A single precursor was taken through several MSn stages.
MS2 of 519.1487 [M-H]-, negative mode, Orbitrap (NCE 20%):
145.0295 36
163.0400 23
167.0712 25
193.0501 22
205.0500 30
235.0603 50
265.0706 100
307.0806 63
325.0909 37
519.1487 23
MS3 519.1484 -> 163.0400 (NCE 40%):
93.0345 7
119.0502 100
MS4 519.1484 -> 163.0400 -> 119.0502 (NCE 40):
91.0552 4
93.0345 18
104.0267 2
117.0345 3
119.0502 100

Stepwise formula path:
C25H27O12- -(C16H20O9)-> C9H7O3- -(CO2)-> C8H7O-
Q: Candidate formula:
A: C25H28O12
Q: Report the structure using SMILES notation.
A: OC1C(O)C(COC(=O)C=Cc2ccc(O)cc2)OC(OC2OC=C(C(=O)O)C3CC(O)C(=C)C23)C1O
